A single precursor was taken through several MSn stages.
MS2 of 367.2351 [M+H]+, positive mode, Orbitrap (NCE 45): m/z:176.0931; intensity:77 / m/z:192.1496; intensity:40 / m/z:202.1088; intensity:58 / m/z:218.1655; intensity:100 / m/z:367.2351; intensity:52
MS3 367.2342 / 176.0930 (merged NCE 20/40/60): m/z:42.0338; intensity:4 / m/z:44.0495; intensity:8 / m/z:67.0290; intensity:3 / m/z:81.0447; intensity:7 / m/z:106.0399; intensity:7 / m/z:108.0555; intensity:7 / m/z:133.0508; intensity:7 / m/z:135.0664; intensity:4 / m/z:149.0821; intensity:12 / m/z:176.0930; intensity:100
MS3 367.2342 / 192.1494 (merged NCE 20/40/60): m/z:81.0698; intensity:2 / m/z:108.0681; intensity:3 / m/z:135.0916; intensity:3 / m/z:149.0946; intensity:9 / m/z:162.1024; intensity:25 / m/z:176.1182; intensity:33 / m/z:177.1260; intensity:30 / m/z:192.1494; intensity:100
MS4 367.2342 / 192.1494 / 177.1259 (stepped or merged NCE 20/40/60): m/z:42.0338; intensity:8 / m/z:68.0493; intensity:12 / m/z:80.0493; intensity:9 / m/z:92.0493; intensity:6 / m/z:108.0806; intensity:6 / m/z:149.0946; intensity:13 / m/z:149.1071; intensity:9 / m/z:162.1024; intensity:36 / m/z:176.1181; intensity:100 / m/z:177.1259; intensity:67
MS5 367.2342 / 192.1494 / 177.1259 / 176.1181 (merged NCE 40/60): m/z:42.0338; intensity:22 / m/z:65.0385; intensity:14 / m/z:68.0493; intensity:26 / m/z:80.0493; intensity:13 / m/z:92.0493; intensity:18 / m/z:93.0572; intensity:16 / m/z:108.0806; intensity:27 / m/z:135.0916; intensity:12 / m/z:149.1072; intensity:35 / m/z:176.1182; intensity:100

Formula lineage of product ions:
C19H27N8+, minus C11H17N3 gives C8H10N5+
C19H27N8+, minus C8H9N5 gives C11H18N3+, minus CH3 gives C10H15N3+, minus H gives C10H14N3+
Formula	C19H26N8
Name	6-[4-(6-tert-butyl-2-methylpyrimidin-4-yl)piperazin-1-yl]-7-methyl-7H-purine
Smiles	c12ncnc(N3CCN(c4cc(C(C)(C)C)nc(C)n4)CC3)c1n(C)cn2
